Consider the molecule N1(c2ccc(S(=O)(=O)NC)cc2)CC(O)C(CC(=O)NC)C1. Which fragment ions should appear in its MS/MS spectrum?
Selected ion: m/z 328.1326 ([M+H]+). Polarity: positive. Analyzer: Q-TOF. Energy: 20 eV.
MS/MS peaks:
98.0608 3 / 215.1189 4 / 233.1292 58 / 237.0700 40 / 249.1242 34 / 251.0858 3 / 279.0806 16 / 297.0913 100 / 310.1229 13 / 328.1333 46
